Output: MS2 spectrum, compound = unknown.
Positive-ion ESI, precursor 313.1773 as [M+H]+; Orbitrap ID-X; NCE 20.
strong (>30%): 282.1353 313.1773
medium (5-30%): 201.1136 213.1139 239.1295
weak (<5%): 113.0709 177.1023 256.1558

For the [M+H]+ case the neutral comes to 313.1773 - 1.0073 = 312.1700 Da.
5 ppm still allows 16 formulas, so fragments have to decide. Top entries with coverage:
C16H20N6O +0.5 ppm, 100%
C12H25FN2O6 +1.1 ppm, 81%
C13H21FN6O2 -3.1 ppm, 82%
Note: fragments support C16H20N6O best. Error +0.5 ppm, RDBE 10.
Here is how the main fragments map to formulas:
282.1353 C15H16N5O+, loss of methylamine (CH5N)
256.1558 C14H18N5+, loss of C2H3NO
239.1295 C14H15N4+, loss of C2H6N2O
213.1139 C12H13N4+, loss of C4H8N2O
201.1136 C11H13N4+, loss of C5H8N2O
113.0709 C5H9N2O+, loss of C11H12N4
Structure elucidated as CNC(=O)NC1CN(c2nc(-c3ccncc3)nc(C)c2C)C1; its formula is C16H20N6O.
